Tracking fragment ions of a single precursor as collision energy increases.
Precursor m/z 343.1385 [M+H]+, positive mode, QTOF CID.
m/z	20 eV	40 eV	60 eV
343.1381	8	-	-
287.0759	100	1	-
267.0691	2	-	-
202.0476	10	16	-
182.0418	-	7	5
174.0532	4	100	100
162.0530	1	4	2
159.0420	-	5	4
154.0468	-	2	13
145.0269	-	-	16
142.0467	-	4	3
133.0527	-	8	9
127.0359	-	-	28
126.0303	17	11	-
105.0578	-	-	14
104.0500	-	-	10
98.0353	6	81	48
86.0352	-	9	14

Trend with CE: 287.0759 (C11H10F3N4O2+) dominant early, 174.0532 (C8H7F3N+) dominant late.
- Fragment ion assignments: 287.0759 C11H10F3N4O2+, 202.0476 C9H7F3NO+, 174.0532 C8H7F3N+, 154.0468 C8H6F2N+, 145.0269 C7H4F3+, 127.0359 C7H5F2+, 126.0303 C4H4N3O2+, 98.0353 C3H4N3O+
- Neutral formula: C15H17F3N4O2
- What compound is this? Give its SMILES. c1cc(NC(=O)Cn2cnn(C(C)(C)C)c2=O)ccc1C(F)(F)F
